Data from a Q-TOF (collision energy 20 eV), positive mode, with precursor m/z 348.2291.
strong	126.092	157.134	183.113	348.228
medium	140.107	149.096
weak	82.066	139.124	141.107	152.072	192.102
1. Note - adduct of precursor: [M+H]+
2. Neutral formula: C19H29N3O3
3. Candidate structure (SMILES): c1(OC)ccc(C)cc1CCNC(=O)N1CCC(CC(=O)NC)CC1
4. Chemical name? N-[2-(2-methoxy-5-methylphenyl)ethyl]-4-[(methylcarbamoyl)methyl]piperidine-1-carboxamide
